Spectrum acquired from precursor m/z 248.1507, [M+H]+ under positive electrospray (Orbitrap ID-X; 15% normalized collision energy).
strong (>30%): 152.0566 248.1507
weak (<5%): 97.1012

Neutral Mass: 247.1433
Formula: C12H17N5O
Fragments: 152.0566 C5H6N5O+
Groups: imidazole; pyrimidine
Smiles: Nc1nc(OCC2CCCCC2)c2[nH]cnc2n1
